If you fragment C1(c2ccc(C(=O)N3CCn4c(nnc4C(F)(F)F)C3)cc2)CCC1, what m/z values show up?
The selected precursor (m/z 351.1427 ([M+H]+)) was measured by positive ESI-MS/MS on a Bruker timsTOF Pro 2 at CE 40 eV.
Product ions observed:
mz_values: [103.055, 131.050, 159.081, 323.112, 351.142]
intensity_values: [8, 100, 39, 10, 3]
CCS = 183.9
